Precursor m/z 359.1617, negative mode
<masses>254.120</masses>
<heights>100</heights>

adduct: [M+HCOO]-
candidate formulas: C18H22N2O3 (+1.4 ppm), C13H25F3N2OS (-1.5 ppm), C15H26ClF3O (+3.4 ppm), C17H27ClO3 (-4.4 ppm), C14H28ClFO4 (-8.0 ppm); 36 CHNOPSFCl formulas within 10 ppm
formula: C18H22N2O3
smiles: NC(=O)CC1(O)CCCN(C(=O)c2ccc3c(c2)CCC=C3)C1
instrument: Bruker timsTOF Pro 2
collision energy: stepped 20/40 eV
ccs: 184.5
